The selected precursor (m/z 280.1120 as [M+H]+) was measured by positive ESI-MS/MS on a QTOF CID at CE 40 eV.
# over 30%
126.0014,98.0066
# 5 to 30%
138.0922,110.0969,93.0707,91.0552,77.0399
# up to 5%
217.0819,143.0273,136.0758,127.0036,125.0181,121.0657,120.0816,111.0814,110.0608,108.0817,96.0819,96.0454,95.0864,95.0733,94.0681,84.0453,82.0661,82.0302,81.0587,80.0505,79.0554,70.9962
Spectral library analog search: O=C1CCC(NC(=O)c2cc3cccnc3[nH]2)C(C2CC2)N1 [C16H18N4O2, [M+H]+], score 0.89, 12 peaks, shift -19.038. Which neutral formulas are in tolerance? C21H13N (-0.3 ppm), C13H17N3O2S (+2.1 ppm), C8H17F4N3OS (+6.7 ppm); 23 CHNOPSFCl formulas within 10 ppm. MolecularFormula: C13H17N3O2S. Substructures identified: amide, lactam. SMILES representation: Cc1cc(C(=O)NC2CCC(=O)NC2C2CC2)ns1.
